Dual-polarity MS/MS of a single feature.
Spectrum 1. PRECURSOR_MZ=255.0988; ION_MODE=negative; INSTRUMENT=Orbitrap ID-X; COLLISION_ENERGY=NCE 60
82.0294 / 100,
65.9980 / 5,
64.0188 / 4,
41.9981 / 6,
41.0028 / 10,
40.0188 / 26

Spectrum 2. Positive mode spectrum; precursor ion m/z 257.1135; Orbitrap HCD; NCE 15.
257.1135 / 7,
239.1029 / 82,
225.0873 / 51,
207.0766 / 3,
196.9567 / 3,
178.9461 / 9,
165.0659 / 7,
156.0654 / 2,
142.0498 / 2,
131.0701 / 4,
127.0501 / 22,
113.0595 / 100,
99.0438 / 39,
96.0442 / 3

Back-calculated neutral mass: 256.1061 from 255.0988 as [M-H]-; 256.1062 from 257.1135 as [M+H]+.
formula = C11H16N2O5
fragments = from the [M-H]- precursor, 82.0294 C4H4NO-, 65.9980 C3NO-, 41.9981 CNO-, 41.0028 C2HO-, 40.0188 C2H2N-
smiles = COCC(C)(CC(=O)O)NC(=O)c1cc(C)on1
